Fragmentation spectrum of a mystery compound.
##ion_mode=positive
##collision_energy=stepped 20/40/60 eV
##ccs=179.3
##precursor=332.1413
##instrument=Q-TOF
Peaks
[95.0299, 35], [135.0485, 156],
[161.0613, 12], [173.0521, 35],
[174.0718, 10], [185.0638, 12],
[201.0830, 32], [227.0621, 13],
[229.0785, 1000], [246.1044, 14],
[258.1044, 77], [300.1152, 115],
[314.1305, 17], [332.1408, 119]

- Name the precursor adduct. [M+H]+
- Formula: C17H18FN3O3
- 2D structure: COC(=O)CCNC(=O)c1nn(-c2ccc(F)cc2)c2c1CCC2
